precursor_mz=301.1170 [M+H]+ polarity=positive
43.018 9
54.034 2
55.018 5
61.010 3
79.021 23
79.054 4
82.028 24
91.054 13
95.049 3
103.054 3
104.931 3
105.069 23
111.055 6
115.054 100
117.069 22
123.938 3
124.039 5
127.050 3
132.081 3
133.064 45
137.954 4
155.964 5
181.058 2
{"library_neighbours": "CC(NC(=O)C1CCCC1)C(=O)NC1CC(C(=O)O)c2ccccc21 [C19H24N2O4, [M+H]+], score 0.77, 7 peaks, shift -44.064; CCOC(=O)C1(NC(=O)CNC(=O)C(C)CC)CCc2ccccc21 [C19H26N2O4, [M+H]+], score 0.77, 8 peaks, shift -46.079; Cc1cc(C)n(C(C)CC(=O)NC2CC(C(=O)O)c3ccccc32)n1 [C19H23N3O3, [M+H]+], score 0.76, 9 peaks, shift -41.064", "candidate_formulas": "C11H16F4N2O3 (+0.1 ppm), C10H25N2O2PS2 (+0.7 ppm), C10H21ClN2O6 (+3.0 ppm), C16H16N2O4 (-4.3 ppm); 20 CHNOPSFCl formulas within 5 ppm", "formula": "C16H16N2O4", "precursor_ion": "C16H17N2O4+", "fragments": "133.064 C9H9O+, 117.069 C9H9+, 115.054 C9H7+, 105.069 C8H9+, 82.028 C4H4NO+", "smiles": "Cc1noc(C)c1C(=O)NC1(C(=O)O)CCc2ccccc21", "instrument": "Orbitrap ID-X", "collision_energy": "60% (normalized)"}
